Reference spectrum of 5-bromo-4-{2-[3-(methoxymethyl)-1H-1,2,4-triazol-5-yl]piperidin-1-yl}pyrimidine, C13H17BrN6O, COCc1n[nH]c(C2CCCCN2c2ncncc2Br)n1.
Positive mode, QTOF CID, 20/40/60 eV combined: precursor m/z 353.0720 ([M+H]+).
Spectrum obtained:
77.0395:27 120.0814:53 131.9452:31 133.0643:26 148.0877:96[C8H10N3+] 156.9400:24[C4H2BrN2+] 173.9665:87[C4H5BrN3+] 185.9671:188[C5H5BrN3+] 213.1143:91 225.9977:139[C8H9BrN3+] 240.0135:49[C9H11BrN3+] 241.1204:28[C12H13N6+] 267.0242:109 273.1463:123[C13H17N6O+] 321.0461:34[C12H14BrN6+] 353.0724:999[C13H18BrN6O+]
Ion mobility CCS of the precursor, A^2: 174.2
